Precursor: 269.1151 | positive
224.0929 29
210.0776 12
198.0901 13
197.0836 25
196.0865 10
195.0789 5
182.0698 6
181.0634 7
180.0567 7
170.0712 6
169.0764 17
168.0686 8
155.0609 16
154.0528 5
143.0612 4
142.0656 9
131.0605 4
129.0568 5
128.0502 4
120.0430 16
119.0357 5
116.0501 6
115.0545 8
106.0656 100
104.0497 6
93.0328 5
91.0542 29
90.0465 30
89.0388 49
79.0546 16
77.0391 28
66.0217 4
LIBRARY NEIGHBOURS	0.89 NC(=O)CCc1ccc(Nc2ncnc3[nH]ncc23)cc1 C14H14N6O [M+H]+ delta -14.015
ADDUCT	[M+H]+
FORMULA	C13H12N6O
DIAGNOSTIC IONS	91.0542 = benzyl/tropylium; 77.0391 = phenyl
SMILES	NC(=O)Cc1ccc(Nc2ncnc3[nH]ncc23)cc1
INSTRUMENT	Bruker timsTOF Pro 2
COLLISION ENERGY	60 eV
CCS	157.7
